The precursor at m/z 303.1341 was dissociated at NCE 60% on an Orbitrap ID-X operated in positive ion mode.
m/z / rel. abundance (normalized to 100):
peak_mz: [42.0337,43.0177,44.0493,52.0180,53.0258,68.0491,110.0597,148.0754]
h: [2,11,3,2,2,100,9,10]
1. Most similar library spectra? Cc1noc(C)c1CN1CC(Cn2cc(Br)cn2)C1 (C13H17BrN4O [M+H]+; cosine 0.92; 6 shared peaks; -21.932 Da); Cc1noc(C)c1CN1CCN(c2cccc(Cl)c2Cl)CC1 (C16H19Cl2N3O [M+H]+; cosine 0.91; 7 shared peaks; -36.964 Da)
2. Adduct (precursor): [M+H]+
3. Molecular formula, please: C16H18N2O4
4. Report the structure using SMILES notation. Cc1noc(C)c1CN1CCOc2ccccc2C1C(=O)O
